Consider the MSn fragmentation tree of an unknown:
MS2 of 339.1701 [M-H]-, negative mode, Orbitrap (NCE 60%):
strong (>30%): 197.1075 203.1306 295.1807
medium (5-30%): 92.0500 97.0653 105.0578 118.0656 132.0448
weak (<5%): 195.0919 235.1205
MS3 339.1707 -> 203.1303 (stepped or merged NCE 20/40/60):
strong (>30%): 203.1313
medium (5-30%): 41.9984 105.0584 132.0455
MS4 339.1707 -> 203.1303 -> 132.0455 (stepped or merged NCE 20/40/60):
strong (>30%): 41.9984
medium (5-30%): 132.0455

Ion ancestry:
C20H23N2O3- -(C7H6NO2)-> C13H17NO- -(C5H11)-> C8H6NO-
{"formula": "C20H24N2O3", "smiles": "CC(C)(CC(=O)O)CC(=O)Nc1cccc(CCc2ccncc2)c1"}
